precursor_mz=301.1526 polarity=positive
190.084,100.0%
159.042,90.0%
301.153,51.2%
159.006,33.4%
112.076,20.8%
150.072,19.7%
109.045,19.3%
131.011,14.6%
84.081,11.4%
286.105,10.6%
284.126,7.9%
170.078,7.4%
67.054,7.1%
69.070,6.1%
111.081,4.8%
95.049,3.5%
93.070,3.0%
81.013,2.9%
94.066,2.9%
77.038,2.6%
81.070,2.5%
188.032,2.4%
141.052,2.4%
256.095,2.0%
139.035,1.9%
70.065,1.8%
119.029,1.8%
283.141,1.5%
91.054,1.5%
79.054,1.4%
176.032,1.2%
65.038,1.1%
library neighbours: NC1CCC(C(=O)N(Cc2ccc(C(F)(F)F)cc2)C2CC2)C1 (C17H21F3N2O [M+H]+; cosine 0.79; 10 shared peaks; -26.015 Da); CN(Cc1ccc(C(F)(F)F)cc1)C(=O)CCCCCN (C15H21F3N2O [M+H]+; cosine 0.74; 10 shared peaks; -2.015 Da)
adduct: [M+H]+
formula: C15H19F3N2O
fragments: 190.084 C9H11F3N+, 159.042 C8H6F3+, 112.076 C6H10NO+
smiles: CN(Cc1ccccc1C(F)(F)F)C(=O)C1CCCC1N
instrument: Bruker timsTOF Pro 2
collision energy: stepped 20/40/60 eV
ccs: 164.4
